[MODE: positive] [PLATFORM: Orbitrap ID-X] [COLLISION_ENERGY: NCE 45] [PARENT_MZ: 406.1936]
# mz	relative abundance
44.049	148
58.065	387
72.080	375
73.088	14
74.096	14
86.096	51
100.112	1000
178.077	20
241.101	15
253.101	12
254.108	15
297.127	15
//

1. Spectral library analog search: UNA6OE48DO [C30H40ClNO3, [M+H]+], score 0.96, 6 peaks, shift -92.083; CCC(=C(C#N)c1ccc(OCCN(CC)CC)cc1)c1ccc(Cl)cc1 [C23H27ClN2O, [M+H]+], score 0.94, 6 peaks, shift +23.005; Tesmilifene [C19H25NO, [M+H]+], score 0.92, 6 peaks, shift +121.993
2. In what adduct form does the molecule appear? [M+H]+
3. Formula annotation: C26H28ClNO
4. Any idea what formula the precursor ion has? C26H29ClNO+
5. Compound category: Phenylpropanoids and polyketides > Stilbenes
6. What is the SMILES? CCN(CC)CCOc1ccc(C(=C(Cl)c2ccccc2)c2ccccc2)cc1
7. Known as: Enclomiphene
